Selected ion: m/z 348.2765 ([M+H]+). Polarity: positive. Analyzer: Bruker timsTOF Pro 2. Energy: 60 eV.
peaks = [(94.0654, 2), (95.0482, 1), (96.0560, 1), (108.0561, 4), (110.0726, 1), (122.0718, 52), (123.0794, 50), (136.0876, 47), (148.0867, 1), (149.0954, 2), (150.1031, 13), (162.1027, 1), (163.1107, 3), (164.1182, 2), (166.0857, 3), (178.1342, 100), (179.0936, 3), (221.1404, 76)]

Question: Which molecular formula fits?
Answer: C19H33N5O
Question: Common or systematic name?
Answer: 1-(4-methylcycloheptyl)-3-(3-{5H,6H,7H,8H,9H-[1,2,4]triazolo[4,3-a]azepin-3-yl}propyl)urea
Question: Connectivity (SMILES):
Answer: CC1CCCC(NC(=O)NCCCc2nnc3n2CCCCC3)CC1
